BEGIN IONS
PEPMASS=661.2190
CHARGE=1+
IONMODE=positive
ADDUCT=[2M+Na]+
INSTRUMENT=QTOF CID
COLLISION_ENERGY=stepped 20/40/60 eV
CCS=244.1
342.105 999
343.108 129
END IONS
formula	C13H16F3N3O3
